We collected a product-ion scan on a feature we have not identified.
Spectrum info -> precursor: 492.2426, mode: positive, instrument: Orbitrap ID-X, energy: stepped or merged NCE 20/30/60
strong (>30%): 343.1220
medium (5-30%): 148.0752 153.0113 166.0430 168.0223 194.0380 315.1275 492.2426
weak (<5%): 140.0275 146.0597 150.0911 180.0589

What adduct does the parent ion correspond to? [M+H]+. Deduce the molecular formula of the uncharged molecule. C27H33N5O2S. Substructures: amide; methoxy; aniline nitrogen; thioether; benzene ring; piperazine; pyrimidine. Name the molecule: 2-({6-[4-(2-METHOXYPHENYL)PIPERAZIN-1-YL]PYRIMIDIN-4-YL}SULFANYL)-N-(4-PHENYLBUTAN-2-YL)ACETAMIDE. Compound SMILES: COc1ccccc1N1CCN(c2cc(SCC(=O)NC(C)CCc3ccccc3)ncn2)CC1.
